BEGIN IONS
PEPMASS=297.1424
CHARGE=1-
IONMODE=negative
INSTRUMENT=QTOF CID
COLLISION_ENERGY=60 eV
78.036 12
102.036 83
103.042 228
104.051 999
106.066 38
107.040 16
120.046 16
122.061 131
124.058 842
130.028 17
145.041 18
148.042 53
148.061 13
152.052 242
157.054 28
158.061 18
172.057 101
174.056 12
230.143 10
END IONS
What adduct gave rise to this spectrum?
[M-H]-
Assigned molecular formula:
C15H20F2N2O2
Does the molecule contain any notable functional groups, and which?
amide; secondary amine; benzene ring; pyrrolidine
Which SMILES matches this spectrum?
CCC1NCCC1C(=O)Nc1ccc(C)c(OC(F)F)c1
Substance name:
N-[3-(difluoromethoxy)-4-methylphenyl]-2-ethylpyrrolidine-3-carboxamide
